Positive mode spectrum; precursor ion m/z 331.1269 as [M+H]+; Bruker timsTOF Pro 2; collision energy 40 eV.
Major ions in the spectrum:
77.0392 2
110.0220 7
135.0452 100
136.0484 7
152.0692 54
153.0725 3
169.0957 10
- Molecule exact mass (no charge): 330.1191
- Identify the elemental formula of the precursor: C15H18F3N2O3+
- Identify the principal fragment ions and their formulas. 169.0957 C6H12F3N2+, 152.0692 C6H9F3N+, 110.0220 C3H3F3N+
- Any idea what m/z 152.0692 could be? C6H9F3N+
- Interpret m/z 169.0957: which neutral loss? C9H6O3
- Molecular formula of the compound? C15H17F3N2O3
- Index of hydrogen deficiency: 7
- What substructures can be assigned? amide, tertiary amine, benzene ring, pyrrolidine, trifluoromethyl
- Give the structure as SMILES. O=C(Cc1ccc2c(c1)OCO2)NC1CCN(CC(F)(F)F)C1
